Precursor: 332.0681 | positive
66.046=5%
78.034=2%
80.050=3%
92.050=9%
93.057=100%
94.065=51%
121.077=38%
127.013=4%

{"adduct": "[M+H]+", "neutral_mass": "331.0602", "candidate_formulas": "C13H12F3N3O2S (+1.8 ppm), C11H16ClF2NO6 (-7.8 ppm), C9H19Cl2N5O2S (-8.5 ppm), C12H14FN3O5S (-9.1 ppm); 84 CHNOPSFCl formulas within 10 ppm", "formula": "C13H12F3N3O2S", "fragments": "121.077 C7H9N2+, 94.065 C6H8N+, 93.057 C6H7N+", "smiles": "Cc1cccc(N(C)S(=O)(=O)c2ccc(C(F)(F)F)nc2)n1", "instrument": "Bruker timsTOF Pro 2", "collision_energy": "60 eV", "ccs": "167.6"}
